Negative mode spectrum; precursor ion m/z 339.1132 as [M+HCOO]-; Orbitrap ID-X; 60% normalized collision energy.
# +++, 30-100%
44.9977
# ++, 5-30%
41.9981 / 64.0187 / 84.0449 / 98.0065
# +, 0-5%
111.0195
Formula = C13H18N4O2S
Smiles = c1(NC(=O)NC(C)c2ncc(C)s2)c(C)noc1CC
